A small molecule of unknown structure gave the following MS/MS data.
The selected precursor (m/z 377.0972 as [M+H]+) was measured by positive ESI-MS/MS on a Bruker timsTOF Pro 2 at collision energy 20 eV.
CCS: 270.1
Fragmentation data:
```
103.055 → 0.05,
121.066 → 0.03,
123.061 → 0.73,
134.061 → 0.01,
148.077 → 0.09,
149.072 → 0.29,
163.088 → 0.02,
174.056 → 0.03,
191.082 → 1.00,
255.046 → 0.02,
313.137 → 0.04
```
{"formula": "C18H17FN2O4S", "smiles": "COc1ccc(-c2noc(CS(=O)(=O)C(C)c3ccccc3F)n2)cc1"}
